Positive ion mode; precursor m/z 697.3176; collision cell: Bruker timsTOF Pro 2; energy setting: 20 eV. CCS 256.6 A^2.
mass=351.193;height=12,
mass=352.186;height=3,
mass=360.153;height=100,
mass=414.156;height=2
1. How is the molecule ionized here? [2M+Na]+
2. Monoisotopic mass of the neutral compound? 337.1638
3. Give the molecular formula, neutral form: C16H23N3O5
4. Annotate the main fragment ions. 360.153 C16H23N3NaO5+
